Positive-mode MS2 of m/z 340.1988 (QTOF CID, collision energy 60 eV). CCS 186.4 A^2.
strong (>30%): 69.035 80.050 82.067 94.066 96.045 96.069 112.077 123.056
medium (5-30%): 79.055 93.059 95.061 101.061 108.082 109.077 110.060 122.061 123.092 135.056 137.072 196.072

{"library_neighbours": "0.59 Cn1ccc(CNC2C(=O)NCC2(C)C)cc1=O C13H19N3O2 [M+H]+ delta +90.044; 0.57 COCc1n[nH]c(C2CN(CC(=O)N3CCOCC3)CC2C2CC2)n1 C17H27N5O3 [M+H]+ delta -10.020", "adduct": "[M+H]+", "neutral_mass": "339.1907", "formula": "C15H25N5O4", "smiles": "CCNC(=O)C(NC(=O)c1cn(C2COCC2OC)nn1)C(C)C", "name": "(2S)-N-ethyl-2-({1-[(3R,4S)-4-methoxyoxolan-3-yl]-1H-1,2,3-triazol-4-yl}formamido)-3-methylbutanamide"}
